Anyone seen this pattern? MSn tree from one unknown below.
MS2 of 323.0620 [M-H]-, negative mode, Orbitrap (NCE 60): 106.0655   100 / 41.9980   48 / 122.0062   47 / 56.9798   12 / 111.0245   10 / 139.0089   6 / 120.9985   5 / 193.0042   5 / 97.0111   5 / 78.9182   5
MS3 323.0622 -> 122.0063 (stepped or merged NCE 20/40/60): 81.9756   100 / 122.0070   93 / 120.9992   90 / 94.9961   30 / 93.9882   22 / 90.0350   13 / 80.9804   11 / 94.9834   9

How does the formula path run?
C15H16ClN2O2S- -(C9H12ClNO2)-> C6H4NS-
What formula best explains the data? C15H17ClN2O2S
Best-matching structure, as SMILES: COC(CNC(=O)Nc1ccccc1C)c1ccc(Cl)s1
